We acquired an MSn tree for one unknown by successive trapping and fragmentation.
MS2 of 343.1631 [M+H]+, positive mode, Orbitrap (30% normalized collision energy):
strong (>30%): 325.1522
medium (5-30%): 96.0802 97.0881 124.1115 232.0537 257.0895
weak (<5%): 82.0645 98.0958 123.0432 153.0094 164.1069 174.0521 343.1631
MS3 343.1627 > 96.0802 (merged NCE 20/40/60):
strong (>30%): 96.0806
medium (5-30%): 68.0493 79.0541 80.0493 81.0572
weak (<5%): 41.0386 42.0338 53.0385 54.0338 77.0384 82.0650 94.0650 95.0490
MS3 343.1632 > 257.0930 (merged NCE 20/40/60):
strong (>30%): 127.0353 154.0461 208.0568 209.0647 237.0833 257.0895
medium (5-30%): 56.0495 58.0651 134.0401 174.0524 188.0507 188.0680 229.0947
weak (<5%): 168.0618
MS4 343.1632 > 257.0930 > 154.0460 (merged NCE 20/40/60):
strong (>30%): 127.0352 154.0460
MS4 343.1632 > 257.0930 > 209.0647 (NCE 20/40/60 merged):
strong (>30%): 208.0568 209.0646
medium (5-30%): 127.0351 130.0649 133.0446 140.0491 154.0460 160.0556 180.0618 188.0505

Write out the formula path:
C17H22F3N2O2+ -(C11H12F3NO2)-> C6H10N+
Q: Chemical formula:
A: C17H21F3N2O2
Q: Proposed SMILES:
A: CC1(O)CCCN(C2CCN(c3ccccc3C(F)(F)F)C2=O)C1
Q: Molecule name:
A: 3-(3-hydroxy-3-methylpiperidin-1-yl)-1-[2-(trifluoromethyl)phenyl]pyrrolidin-2-one
